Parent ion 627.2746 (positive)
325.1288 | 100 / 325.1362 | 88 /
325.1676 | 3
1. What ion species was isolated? [2M+Na]+
2. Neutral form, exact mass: 302.1431
3. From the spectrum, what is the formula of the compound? C17H19FN2O2
4. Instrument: Bruker timsTOF Pro 2
5. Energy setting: 40 eV
6. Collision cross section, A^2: 255.8
